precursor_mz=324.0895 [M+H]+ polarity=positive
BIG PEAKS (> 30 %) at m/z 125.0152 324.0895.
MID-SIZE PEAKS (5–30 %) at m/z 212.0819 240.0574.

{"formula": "C18H14ClN3O", "fragments": "240.0574 C15H11ClN+; 212.0819 C12H10N3O+; 125.0152 C7H6Cl+", "smiles": "Cc1nnc(-c2cc3ccccc3n2Cc2ccccc2Cl)o1", "instrument": "Orbitrap ID-X", "collision_energy": "20% (normalized)"}
